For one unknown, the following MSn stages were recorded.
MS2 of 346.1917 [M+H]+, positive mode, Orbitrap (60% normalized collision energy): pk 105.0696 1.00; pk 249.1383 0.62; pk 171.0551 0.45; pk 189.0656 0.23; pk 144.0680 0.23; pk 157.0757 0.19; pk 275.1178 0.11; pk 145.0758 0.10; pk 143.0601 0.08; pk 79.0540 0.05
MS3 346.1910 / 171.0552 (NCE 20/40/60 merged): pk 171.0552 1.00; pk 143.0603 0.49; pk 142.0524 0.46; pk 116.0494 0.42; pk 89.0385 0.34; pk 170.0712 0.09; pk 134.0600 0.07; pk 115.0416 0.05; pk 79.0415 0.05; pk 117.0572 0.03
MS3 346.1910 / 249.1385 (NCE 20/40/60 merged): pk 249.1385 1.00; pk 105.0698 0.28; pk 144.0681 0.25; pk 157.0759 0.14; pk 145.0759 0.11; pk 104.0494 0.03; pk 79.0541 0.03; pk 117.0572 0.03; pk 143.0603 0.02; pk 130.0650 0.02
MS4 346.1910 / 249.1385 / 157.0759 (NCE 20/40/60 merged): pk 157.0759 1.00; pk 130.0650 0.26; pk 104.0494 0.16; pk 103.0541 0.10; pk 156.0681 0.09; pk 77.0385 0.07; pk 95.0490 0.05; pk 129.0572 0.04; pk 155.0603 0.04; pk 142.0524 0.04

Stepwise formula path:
C22H24N3O+, minus C12H17N gives C10H7N2O+
C22H24N3O+, minus C5H7NO gives C17H17N2+, minus C7H8 gives C10H9N2+
Question: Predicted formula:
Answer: C22H23N3O
Question: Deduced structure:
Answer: Cc1ccccc1Cn1cc(-c2ccncc2)cc1C(=O)NCC1CC1
Question: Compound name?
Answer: N-(CYCLOPROPYLMETHYL)-1-[(2-METHYLPHENYL)METHYL]-4-(PYRIDIN-4-YL)-1H-PYRROLE-2-CARBOXAMIDE
